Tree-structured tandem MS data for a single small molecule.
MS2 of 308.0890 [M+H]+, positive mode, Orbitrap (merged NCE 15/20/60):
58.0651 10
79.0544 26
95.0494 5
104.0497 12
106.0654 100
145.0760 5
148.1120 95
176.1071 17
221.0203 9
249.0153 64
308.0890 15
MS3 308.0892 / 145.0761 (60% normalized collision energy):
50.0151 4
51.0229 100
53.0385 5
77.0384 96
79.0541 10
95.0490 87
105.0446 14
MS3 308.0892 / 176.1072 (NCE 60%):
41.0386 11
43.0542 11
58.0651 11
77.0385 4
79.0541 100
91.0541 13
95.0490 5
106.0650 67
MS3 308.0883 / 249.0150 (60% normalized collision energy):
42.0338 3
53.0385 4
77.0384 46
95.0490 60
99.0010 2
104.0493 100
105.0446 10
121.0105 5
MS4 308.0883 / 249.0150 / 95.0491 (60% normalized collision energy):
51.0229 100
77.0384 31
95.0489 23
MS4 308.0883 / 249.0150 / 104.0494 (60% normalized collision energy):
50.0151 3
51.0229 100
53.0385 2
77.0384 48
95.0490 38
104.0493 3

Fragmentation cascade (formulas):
C14H18N3OS2+, minus C3H4N2S2 gives C11H14NO+
C14H18N3OS2+, minus C3H9N gives C11H9N2OS2+, minus C4H3NOS2 gives C7H6N+
Give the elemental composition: C14H17N3OS2
Annotated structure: Cc1nnc(SC(C(=O)NC(C)C)c2ccccc2)s1
